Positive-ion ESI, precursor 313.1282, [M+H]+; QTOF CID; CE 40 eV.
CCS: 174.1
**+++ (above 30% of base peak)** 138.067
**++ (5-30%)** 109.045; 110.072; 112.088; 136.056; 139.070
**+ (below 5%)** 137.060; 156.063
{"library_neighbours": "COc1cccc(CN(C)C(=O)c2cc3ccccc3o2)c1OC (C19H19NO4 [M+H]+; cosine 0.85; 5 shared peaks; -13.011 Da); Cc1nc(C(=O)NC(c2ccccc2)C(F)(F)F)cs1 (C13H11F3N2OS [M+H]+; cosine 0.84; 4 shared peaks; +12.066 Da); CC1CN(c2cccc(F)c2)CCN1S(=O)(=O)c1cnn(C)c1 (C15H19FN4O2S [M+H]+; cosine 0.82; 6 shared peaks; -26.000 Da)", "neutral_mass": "312.1198", "formula": "C14H15F3N4O", "fragments": "138.067 C6H8N3O+; 112.088 C5H10N3+", "smiles": "c1(C(F)(F)CNC(=O)Nc2cc(C)n(C)n2)cccc(F)c1"}
